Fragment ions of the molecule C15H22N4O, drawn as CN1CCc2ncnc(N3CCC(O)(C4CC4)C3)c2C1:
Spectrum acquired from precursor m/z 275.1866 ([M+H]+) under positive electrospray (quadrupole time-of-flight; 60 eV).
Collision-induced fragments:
80.050 [27%]
107.061 [28%]
108.069 [33%]
109.076 [17%]
134.072 [84%]
146.074 [20%]
147.081 [20%]
148.088 [100%]
Collision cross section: 166.8
